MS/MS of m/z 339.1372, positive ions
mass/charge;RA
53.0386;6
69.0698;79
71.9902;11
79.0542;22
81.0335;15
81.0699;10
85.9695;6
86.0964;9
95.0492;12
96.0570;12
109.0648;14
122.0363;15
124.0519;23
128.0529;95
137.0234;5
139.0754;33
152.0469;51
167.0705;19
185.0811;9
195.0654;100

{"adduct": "[M+H]+", "formula": "C16H22N2O4S", "fragments": "195.0654 C10H11O4+; 152.0469 C8H8O3+; 139.0754 C8H11O2+; 128.0529 C6H10NS+; 69.0698 C5H9+", "smiles": "N1(C(=S)NC(=O)c2cc(OC)c(OC)c(OC)c2)CCCCC1", "instrument": "Orbitrap ID-X", "collision_energy": "60% (normalized)"}
